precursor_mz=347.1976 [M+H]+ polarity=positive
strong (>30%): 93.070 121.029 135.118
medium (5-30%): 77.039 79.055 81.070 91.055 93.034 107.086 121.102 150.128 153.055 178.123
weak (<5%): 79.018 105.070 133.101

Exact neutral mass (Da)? 346.1893. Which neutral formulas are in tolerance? C19H26N2O4 (+3.1 ppm), C9H24F2N8O4 (+4.2 ppm), C14H24F2N6O2 (-7.4 ppm), C10H25F3N8S (+8.2 ppm); 38 CHNOPSFCl formulas within 10 ppm. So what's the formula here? C19H26N2O4. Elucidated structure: N(Cc1cc(C(=O)OC)c(C)o1)C(=O)N1CC2CC3CC(C2)CC1C3. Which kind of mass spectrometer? Bruker timsTOF Pro 2. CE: 60 eV. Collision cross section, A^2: 188.3.
